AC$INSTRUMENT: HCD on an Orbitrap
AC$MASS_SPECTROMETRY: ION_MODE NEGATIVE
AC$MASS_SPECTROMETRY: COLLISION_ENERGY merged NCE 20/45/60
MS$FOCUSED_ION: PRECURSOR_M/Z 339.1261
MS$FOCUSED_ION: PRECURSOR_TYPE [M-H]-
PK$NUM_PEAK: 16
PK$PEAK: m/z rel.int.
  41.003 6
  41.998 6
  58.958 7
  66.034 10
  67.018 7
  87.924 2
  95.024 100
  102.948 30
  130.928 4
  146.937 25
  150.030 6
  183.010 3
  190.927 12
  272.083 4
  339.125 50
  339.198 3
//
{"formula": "C18H17FN4O2", "smiles": "O=C(NCC(Cc1cccc(F)c1)n1cccc1)c1ccc(=O)[nH]n1"}
